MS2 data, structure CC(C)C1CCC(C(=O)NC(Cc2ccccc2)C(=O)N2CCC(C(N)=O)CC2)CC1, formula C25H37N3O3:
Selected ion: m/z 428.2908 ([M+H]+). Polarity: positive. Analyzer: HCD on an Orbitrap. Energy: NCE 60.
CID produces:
55.054 2 C4H7+
56.049 2 C3H6N+
57.070 8 C4H9+
69.069 41 C5H9+
83.085 12 C6H11+
84.080 18 C5H10N+
112.075 100 C6H10NO+
120.080 85 C8H10N+
125.132 8 C9H17+
129.102 43 C6H13N2O+
